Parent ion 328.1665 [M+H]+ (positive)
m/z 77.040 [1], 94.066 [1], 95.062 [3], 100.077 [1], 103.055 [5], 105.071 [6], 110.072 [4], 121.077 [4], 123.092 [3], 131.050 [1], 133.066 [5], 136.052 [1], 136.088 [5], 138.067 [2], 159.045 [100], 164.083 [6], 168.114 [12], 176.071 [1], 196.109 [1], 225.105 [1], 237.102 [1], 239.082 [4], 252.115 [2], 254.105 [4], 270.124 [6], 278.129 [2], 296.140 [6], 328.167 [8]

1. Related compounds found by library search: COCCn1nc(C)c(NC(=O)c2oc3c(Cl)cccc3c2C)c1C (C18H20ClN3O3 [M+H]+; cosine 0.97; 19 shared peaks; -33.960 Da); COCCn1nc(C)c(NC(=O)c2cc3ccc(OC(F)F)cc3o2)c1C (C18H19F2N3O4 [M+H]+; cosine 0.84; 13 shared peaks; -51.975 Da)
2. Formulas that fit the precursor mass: C18H21N3O3 (+2.8 ppm), C12H22N7O2P (+6.0 ppm), C14H27ClFNO4 (-6.2 ppm), C13H30ClN3S2 (+6.9 ppm); 35 CHNOPSFCl formulas within 10 ppm
3. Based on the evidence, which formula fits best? C18H21N3O3
4. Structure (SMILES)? c1(C)nn(CCOC)c(C)c1NC(=O)c1oc2ccccc2c1C
5. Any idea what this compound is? N-[1-(2-methoxyethyl)-3,5-dimethyl-1H-pyrazol-4-yl]-3-methyl-1-benzofuran-2-carboxamide
6. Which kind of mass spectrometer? Bruker timsTOF Pro 2
7. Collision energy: 40 eV
8. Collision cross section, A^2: 186.3
